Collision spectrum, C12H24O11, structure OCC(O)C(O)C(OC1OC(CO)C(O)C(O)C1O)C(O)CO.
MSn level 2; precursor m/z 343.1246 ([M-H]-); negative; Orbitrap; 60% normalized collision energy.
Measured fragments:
big peaks: m/z 59.0133
mid-size peaks: m/z 71.0134 85.0290 89.0239 101.0239
small peaks: m/z 44.9977 55.0184 73.0290 95.0133 113.0239
